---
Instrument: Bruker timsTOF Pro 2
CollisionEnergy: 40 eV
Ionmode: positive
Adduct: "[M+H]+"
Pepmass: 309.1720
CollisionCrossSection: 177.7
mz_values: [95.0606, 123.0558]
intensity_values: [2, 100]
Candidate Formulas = C15H21FN4O2 (-0.4 ppm), C18H20N4O (+3.3 ppm), C14H28O5S (-3.3 ppm), C14H26ClFN2O2 (-6.4 ppm), C15H30ClO2P (-8.0 ppm); 23 CHNOPSFCl formulas within 10 ppm
Formula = C18H20N4O
Precursor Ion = C18H21N4O+
Groups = amide; nitrile; benzene ring; pyrrolidine; pyrazole
Smiles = Cc1[nH]nc(C(=O)N2CCCC2C(C#N)c2ccccc2)c1C
